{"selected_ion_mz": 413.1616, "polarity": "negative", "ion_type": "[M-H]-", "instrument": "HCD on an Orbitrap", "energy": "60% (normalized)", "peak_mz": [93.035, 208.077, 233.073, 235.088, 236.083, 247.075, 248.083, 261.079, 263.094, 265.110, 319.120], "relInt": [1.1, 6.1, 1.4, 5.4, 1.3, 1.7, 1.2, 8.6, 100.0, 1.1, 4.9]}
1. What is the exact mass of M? 414.1692
2. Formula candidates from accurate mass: C15H32FN4O2PS2 (+0.1 ppm), C16H32ClN2O6P (+0.5 ppm), C24H22N4O3 (-0.8 ppm), C15H31ClN4O5S (-3.6 ppm), C14H23ClF4N8 (+4.5 ppm); 71 CHNOPSFCl formulas within 5 ppm
3. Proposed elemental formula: C24H22N4O3
4. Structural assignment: CC(Oc1ccccc1)C(=O)N1CCc2c(nc3cc(-c4ccccc4)[nH]n3c2=O)C1
5. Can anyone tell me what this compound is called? 6-(2-phenoxypropanoyl)-2-phenyl-5,6,7,8-tetrahydropyrazolo[1,5-a]pyrido[3,4-d]pyrimidin-9(1H)-one
